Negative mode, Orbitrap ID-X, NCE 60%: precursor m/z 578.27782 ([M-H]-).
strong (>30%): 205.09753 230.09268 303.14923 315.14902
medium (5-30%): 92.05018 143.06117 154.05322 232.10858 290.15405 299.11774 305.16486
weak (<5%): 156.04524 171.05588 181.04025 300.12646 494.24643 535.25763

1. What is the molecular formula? C34H37N5O4
2. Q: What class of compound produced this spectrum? Anilides
3. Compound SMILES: Cc1c(NC(=O)c2ccc(C(C)(C)C)cc2)cccc1-c1cn(C)c(=O)c(Nc2ccc(C(=O)N3CCOCC3)cc2)n1
